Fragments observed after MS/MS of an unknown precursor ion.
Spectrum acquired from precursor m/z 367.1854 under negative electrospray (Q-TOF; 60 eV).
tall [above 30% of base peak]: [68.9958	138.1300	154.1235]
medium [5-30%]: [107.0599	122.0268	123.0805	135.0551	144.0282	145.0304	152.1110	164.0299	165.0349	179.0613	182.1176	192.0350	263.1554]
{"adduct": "[M+HCOO]-", "neutral_mass": "322.1868", "formula": "C15H25F3N2O2", "rdbe": "3", "groups": "alcohol, urea, piperidine, trifluoromethyl", "smiles": "CC(C)(C)C1CCN(C(=O)NC(C2CC2)C(F)(F)F)CC1O"}
